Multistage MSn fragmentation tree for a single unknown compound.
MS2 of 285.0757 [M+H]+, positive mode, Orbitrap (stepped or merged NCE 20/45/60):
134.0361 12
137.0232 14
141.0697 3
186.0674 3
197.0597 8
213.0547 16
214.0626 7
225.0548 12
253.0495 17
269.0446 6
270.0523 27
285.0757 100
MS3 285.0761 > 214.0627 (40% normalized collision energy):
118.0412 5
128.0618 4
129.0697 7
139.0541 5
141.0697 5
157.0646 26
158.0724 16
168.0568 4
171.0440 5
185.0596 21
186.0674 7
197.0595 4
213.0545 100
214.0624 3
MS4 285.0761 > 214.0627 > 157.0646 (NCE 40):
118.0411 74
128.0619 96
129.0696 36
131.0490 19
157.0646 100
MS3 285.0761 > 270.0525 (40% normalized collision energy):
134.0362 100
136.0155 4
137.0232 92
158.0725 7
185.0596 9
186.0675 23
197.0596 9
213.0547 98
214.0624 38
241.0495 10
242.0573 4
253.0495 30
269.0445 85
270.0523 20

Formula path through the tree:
C16H13O5+ -(CH3)-> C15H10O5+
1. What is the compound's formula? C16H12O5
2. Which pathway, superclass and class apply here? Shikimates and Phenylpropanoids > Isoflavonoids > Isoflavones
3. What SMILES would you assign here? COc1cc(-c2coc3cc(O)ccc3c2=O)ccc1O
4. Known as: 3'-Methoxydaidzein
